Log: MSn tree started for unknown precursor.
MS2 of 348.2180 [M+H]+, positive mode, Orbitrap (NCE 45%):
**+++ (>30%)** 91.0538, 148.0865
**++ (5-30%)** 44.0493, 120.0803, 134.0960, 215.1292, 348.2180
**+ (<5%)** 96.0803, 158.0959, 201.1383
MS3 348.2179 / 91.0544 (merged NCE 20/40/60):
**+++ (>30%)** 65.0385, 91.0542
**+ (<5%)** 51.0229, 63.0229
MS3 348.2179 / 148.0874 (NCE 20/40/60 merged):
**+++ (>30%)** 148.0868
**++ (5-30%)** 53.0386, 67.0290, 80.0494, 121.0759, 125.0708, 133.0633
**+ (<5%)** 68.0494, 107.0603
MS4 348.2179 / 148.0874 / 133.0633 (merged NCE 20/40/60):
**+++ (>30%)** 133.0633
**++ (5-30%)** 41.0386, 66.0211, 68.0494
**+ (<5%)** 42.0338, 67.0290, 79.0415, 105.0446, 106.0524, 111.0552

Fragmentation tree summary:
C21H26N5+, minus C14H19N5 gives C7H7+
C21H26N5+, minus C13H16N2 gives C8H10N3+, minus CH3 gives C7H7N3+
Identify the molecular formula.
C21H25N5
Propose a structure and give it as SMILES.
Cc1cc(N2CC3CN(Cc4ccccc4)CC3C2)n2nc(C)cc2n1
